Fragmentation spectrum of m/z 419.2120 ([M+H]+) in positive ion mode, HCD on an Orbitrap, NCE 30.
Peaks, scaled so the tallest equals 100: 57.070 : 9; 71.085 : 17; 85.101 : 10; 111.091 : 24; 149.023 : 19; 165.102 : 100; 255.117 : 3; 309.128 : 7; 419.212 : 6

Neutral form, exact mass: 418.2039. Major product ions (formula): 309.128 C15H21N2O3S+; 165.102 C9H13N2O+; 111.091 C6H11N2+. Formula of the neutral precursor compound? C21H30N4O3S. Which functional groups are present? amide; sulfonamide; benzene ring; piperazine; pyrazole. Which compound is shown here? 1-[(3,4-dimethylphenyl)sulfonyl]-4-[3-(3,4,5-trimethyl-1H-pyrazol-1-yl)propanoyl]piperazine. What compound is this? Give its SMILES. Cc1ccc(S(=O)(=O)N2CCN(C(=O)CCn3nc(C)c(C)c3C)CC2)cc1C.
